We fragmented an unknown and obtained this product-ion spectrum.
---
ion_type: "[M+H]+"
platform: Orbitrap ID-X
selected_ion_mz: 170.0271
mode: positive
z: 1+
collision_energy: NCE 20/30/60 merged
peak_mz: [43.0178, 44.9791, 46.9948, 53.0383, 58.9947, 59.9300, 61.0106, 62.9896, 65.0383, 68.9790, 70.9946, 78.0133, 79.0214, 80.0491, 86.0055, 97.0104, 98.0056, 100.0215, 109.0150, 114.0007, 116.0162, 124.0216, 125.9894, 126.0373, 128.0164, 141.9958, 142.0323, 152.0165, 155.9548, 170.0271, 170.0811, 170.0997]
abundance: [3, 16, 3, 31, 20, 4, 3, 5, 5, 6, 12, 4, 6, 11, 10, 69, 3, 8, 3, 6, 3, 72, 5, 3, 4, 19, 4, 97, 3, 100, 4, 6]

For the [M+H]+ case the neutral comes to 170.0271 - 1.0073 = 169.0198 Da.
2 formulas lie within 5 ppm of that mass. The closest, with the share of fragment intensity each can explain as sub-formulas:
C7H7NO2S +0.4 ppm, 95%
C5HF2N5 -1.1 ppm, 0%
C5HF2N5 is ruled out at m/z 152.0165, a fragment that C7H7NO2S explains as C7H6NOS+.
The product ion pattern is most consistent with C7H7NO2S (mass error +0.4 ppm, RDBE 5).
Annotated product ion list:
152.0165 C7H6NOS+, loss of water (H2O)
141.9958 C5H4NO2S+, loss of ethylene (C2H4)
124.0216 C6H6NS+, loss of formic acid (or H2O + CO) (CH2O2)
100.0215 C4H6NS+, loss of C3H2O2
86.0055 C3H4NS+, loss of C4H4O2
Fragment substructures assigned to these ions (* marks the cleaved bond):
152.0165 *C(=O)c1scnc1C1CC1
141.9958 *C(*)c1ncsc1C(=O)O
124.0216 *c1scnc1C1CC1
86.0055 *c1ncsc1*
Taken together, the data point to O=C(O)c1scnc1C1CC1 (C7H7NO2S).
